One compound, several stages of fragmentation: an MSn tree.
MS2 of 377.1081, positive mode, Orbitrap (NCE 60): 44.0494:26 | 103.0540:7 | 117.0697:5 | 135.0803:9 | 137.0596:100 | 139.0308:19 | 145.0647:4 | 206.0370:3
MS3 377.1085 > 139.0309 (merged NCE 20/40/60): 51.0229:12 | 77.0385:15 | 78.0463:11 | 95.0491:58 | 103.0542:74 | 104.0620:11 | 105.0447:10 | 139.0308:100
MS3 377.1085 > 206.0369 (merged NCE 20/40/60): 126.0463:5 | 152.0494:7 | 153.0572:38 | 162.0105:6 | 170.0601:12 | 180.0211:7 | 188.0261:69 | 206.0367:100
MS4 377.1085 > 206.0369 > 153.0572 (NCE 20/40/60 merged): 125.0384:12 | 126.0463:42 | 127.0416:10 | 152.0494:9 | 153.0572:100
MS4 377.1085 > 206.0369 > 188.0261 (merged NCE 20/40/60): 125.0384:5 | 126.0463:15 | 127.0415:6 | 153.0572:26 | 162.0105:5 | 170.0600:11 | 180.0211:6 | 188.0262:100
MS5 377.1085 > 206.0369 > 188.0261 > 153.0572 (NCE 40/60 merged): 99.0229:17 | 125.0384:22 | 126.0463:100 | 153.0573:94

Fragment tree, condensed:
C19H22ClN2O2S+ -(C11H14N2O2S)-> C8H8Cl+
ADDUCT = [M+H]+
FORMULA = C19H21ClN2O2S
CLASS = Organoheterocyclic compounds / Benzazepines
SMILES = Oc1cc2c(cc1O)CN(C(=S)NCCc1ccc(Cl)cc1)CCC2
NAME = TO0A0464
